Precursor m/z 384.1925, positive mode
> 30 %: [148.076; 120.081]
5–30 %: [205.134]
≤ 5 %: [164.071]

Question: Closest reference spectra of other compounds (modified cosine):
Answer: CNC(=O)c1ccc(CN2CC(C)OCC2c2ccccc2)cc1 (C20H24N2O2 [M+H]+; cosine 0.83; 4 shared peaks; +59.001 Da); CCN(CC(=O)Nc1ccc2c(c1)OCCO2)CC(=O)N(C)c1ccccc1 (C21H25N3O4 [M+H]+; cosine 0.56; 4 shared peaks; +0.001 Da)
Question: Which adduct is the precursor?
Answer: [M+H]+
Question: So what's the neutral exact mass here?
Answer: 383.1845
Question: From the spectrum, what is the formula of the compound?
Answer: C21H25N3O4
Question: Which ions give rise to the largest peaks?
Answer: 205.134 C12H17N2O+; 148.076 C9H10NO+; 120.081 C8H10N+
Question: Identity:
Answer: 4-[({1-[(2,3-dihydro-1,4-benzodioxin-6-yl)carbamoyl]ethyl}(methyl)amino)methyl]-N-methylbenzamide
Question: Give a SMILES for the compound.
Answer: CNC(=O)c1ccc(CN(C)C(C)C(=O)Nc2ccc3c(c2)OCCO3)cc1
Question: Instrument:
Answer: Bruker timsTOF Pro 2
Question: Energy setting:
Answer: 40 eV
Question: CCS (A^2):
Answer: 200.7
